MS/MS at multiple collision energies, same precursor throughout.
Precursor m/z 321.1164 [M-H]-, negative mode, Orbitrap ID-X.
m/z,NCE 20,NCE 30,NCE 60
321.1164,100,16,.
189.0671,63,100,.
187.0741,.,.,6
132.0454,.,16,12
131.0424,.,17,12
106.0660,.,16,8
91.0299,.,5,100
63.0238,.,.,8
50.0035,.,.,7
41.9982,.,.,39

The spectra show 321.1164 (C15H15F2N4O2-) as the strongest signal at low energy, with 91.0299 (C5H3N2-) taking its place at high energy.
formula: C15H16F2N4O2
smiles: CNC(=O)c1ccc(C)c(NC(=O)c2cn(C)nc2C(F)F)c1
